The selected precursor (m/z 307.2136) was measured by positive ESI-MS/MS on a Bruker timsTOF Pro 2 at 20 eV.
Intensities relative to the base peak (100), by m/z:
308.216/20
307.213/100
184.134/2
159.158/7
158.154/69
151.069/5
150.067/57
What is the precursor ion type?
[M+H]+
Formula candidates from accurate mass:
C16H26N4O2 (+2.4 ppm), C16H34OS2 (+4.0 ppm), C15H30O6 (+6.8 ppm), C13H30N4O2S (-8.6 ppm); 11 CHNOPSFCl formulas within 10 ppm
Proposed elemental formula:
C16H26N4O2
Exercise: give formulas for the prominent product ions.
158.154 C9H20NO+; 150.067 C7H8N3O+
What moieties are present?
urea, pyrimidine
Structure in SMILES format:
CCCN(CC1CCCCO1)C(=O)Nc1cnc(CC)nc1
Which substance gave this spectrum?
1-(2-ethylpyrimidin-5-yl)-3-[(oxan-2-yl)methyl]-3-propylurea
